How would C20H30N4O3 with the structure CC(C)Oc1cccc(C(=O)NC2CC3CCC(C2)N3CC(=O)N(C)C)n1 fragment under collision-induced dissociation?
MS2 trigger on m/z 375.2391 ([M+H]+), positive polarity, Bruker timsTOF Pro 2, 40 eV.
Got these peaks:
195.150  100, 82.066  81, 179.082  80, 122.098  73, 122.025  43, 139.051  29, 231.114  18, 93.071  17, 333.193  16, 260.140  11, 94.030  11, 103.088  10
CCS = 200.1
